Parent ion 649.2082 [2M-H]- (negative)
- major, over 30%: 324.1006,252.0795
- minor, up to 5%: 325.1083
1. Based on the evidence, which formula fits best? C16H20ClNO4
2. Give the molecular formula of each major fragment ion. 324.1006 C16H19ClNO4-; 252.0795 C13H15ClNO2-
3. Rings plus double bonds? 7
4. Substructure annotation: carboxylic acid; amide; benzene ring; aryl chloride
5. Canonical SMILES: c1c(C(=O)N(CCC(=O)O)C2CCOCC2)ccc(C)c1Cl
6. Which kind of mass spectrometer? Bruker timsTOF Pro 2
7. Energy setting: 40 eV
8. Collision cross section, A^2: 252.3
